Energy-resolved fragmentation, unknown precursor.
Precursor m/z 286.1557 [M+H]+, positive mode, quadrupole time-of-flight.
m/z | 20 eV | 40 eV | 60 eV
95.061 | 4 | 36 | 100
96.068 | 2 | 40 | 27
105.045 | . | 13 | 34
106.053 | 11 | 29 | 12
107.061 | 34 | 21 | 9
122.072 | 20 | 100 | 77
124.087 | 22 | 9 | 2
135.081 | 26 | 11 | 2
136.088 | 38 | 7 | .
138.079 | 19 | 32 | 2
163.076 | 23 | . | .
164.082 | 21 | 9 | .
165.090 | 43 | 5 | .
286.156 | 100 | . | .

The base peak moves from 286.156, C16H20N3O2+, at the lowest energy to 95.061, C5H7N2+, at the highest.
FRAGMENTS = 165.090 C10H13O2+; 164.082 C8H10N3O+; 163.076 C10H11O2+; 136.088 C7H10N3+; 135.081 C9H11O+; 124.087 C6H10N3+; 122.072 C6H8N3+; 107.061 C6H7N2+
FORMULA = C16H19N3O2
SMILES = Cc1cccc(C)c1OCC(=O)N1CCc2[nH]ncc2C1
